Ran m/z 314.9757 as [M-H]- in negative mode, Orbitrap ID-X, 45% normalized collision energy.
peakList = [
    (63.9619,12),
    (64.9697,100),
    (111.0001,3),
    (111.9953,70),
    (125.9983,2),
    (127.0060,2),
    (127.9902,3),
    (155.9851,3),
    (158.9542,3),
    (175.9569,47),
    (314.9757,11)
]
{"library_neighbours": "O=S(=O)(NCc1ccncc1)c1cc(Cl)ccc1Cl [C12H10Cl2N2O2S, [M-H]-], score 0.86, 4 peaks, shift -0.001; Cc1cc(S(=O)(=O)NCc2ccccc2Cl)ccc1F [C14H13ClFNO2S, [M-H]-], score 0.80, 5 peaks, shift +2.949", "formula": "C12H10Cl2N2O2S", "name": "6-chloro-N-(4-chlorobenzyl)-3-pyridinesulfonamide", "smiles": "O=S(=O)(NCc1ccc(Cl)cc1)c1ccc(Cl)nc1"}
